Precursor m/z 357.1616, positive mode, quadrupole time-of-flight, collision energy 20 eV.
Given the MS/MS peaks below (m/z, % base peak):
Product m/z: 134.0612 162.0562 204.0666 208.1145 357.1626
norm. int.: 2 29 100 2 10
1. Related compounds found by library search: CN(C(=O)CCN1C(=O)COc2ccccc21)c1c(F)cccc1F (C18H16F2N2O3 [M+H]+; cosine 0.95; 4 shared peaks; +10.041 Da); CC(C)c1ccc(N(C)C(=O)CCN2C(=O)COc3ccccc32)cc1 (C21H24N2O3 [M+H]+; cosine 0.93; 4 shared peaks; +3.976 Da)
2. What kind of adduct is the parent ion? [M+H]+
3. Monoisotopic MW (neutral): 356.1536
4. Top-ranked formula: C20H21FN2O3
5. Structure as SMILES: CC(C)N(C(=O)CCN1C(=O)COc2ccccc21)c1ccc(F)cc1
6. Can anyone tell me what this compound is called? N-(4-fluorophenyl)-3-(3-oxo-3,4-dihydro-2H-1,4-benzoxazin-4-yl)-N-(propan-2-yl)propanamide
